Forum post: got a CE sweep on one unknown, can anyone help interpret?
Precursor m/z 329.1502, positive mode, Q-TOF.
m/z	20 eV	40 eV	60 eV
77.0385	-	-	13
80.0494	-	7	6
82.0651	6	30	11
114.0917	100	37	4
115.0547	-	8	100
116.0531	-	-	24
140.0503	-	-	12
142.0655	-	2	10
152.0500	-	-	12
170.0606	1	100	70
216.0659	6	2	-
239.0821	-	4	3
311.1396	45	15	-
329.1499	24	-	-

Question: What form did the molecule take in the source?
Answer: [M+H]+
Question: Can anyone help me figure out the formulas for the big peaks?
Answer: 311.1396 C18H19N2O3+; 170.0606 C11H8NO+; 152.0500 C11H6N+; 140.0503 C10H6N+; 114.0917 C6H12NO+; 82.0651 C5H8N+; 77.0385 C6H5+
Question: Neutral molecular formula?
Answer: C18H20N2O4
Question: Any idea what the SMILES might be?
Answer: COC1CC(CO)N(C(=O)c2cc(Oc3ccccc3)ccn2)C1
